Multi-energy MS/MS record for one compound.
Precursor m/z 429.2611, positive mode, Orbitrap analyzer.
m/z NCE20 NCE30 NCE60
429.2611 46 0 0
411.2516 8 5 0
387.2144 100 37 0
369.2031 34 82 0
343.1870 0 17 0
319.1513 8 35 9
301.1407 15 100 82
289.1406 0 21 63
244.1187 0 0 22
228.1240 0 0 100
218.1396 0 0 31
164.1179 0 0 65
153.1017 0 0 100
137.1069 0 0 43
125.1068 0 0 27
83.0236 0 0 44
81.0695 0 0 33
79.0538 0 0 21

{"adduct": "[M+H]+", "fragments": "387.2144 C19H27N6O3+, 369.2031 C19H25N6O2+, 343.1870 C17H23N6O2+, 301.1407 C14H17N6O2+, 289.1406 C13H17N6O2+, 125.1068 C7H13N2+, 81.0695 C6H9+, 79.0538 C6H7+", "formula": "C22H32N6O3", "smiles": "CCc1cc(CC)n(-c2nc3c(c(=O)n(CC(=O)C(C)(C)C)c(=O)n3C)n2C(C)C)n1", "name": "8-(3,5-Diethylpyrazolyl)-1-(3,3-dimethyl-2-oxobutyl)-3-methyl-7-(methylethyl)-1,3,7-trihydropurine-2,6-dione"}
